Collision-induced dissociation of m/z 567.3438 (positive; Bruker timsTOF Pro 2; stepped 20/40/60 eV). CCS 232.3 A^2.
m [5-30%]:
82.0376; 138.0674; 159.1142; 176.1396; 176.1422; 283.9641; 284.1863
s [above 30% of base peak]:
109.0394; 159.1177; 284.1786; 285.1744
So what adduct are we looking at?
[2M+H]+
MolecularFormula:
C17H21N3O
Assigned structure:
Cc1ccc(C)c(C2CCCN2C(=O)Cc2ccn[nH]2)c1
